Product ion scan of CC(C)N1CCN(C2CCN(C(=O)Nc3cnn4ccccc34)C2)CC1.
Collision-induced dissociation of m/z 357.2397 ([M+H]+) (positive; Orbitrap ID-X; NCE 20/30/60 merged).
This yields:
70.0650:43[C4H8N+] 97.0760:12[C5H9N2+] 127.1104:13[C6H13N3+] 132.0557:14[C7H6N3+] 160.0505:78[C8H6N3O+] 198.1964:100[C11H24N3+] 224.1758:60[C12H22N3O+] 357.2392:97[C19H29N6O+]
